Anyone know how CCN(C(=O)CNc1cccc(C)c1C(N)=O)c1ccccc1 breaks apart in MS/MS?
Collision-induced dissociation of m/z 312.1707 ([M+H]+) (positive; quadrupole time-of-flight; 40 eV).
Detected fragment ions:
high (30-100%) | 160.077 [C10H10NO+]
mid (5-30%) | 91.054 [C7H7+],117.059 [C8H7N+],132.045 [C8H6NO+],132.081 [C9H10N+],145.053 [C9H7NO+],146.061 [C9H8NO+]
low (0-5%) | 104.050 [C7H6N+],115.055
